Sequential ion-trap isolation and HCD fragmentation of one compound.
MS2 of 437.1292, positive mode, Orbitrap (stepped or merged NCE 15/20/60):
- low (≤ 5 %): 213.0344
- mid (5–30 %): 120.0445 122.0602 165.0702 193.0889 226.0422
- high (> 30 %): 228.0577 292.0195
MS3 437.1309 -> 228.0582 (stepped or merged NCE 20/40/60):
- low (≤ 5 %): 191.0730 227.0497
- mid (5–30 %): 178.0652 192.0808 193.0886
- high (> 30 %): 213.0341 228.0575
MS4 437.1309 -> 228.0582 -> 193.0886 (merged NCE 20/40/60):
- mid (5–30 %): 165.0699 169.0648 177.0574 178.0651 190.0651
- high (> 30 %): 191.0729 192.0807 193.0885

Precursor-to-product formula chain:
C21H26ClN2O4S+ -(C7H15NO4S)-> C14H11ClN+ -(Cl)-> C14H11N+
1. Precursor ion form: [M+H]+
2. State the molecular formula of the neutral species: C21H25ClN2O4S
3. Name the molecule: Tianeptine
4. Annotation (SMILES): CN1c2ccccc2C(NCCCCCCC(=O)O)c2ccc(Cl)cc2S1(=O)=O
